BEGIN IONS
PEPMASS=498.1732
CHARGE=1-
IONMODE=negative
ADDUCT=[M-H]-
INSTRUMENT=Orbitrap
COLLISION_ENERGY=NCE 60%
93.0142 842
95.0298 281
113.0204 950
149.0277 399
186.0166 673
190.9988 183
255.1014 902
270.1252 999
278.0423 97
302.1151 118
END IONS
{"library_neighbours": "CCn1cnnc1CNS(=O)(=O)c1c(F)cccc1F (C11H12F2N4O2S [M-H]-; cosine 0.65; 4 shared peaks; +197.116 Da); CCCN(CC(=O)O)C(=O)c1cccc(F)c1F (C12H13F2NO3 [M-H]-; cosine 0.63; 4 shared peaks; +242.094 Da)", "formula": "C27H27F2NO6", "fragments": "270.1252 C17H18O3-, 255.1014 C16H15O3-, 113.0204 C6H3F2-", "class": "Amino acids, peptides, and analogues", "smiles": "C(=O)(NC(Cc1ccc(-c2c(OC)cc(COCC)cc2OC)cc1)C(=O)O)c1c(F)cccc1F", "name": "Firategrast"}
